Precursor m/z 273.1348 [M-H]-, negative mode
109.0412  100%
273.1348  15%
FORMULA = C14H18N4O2
RDBE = 8
SMILES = Cc1nn(C)c(C)c1CCC(=O)Nc1ncccc1O
INSTRUMENT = Bruker timsTOF Pro 2
COLLISION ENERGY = 20/40/60 eV combined
CCS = 162.9
